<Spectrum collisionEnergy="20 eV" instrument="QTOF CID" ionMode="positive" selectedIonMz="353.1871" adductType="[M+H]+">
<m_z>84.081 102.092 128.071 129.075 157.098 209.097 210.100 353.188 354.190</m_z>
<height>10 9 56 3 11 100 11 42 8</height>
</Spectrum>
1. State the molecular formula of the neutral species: C21H24N2O3
2. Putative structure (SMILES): c1(-c2ccc3c(c2)CCO3)ccc(CNC(=O)N2CCCC(O)C2)cc1
